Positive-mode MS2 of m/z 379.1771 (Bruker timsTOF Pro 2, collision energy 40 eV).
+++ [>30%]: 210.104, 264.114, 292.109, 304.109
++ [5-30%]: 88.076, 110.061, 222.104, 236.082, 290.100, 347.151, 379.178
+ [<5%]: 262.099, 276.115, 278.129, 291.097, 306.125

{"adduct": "[M+H]+", "neutral_mass": "378.1692", "precursor_ion": "C21H23N4O3+", "fragments": "347.151 C20H19N4O2+; 304.109 C18H14N3O2+; 292.109 C17H14N3O2+; 264.114 C16H14N3O+; 236.082 C14H10N3O+; 222.104 C14H12N3+; 210.104 C13H12N3+; 110.061 C6H8NO+", "formula": "C21H22N4O3", "rdbe": "13", "groups": "amide; lactam; methoxy; benzene ring; imidazole", "smiles": "COCCN1CC(C(=O)Nc2cccc(-c3nc4ccccc4[nH]3)c2)CC1=O"}
